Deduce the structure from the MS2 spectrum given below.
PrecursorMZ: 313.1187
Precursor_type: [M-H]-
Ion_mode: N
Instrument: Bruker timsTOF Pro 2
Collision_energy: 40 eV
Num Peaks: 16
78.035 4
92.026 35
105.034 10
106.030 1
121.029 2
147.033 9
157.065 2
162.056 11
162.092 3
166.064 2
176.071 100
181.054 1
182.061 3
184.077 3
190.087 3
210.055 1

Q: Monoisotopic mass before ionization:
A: 314.1267
Q: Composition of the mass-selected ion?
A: C17H17N2O4-
Q: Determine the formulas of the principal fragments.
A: 176.071 C10H10NO2-; 162.056 C9H8NO2-; 92.026 C6H4O-
Q: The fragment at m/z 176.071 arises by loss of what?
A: C7H7NO2
Q: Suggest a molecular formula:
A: C17H18N2O4
Q: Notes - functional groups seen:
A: carboxylic acid; amide; benzene ring; pyridine
Q: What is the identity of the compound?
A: 2-({3-[(pyridin-3-yl)methoxy]phenyl}formamido)butanoic acid
Q: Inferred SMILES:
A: CCC(NC(=O)c1cccc(OCc2cccnc2)c1)C(=O)O
